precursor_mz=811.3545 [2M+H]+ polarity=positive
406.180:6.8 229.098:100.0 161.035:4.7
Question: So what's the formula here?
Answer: C20H27N3O4S
Question: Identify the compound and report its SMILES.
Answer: CS(=O)(=O)C1CCCN(C(=O)c2ccc3c(c2)[nH]c(=O)n3C2CCCC2)CC1
Question: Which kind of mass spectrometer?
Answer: Bruker timsTOF Pro 2
Question: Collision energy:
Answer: 60 eV
Question: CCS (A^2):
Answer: 271.5
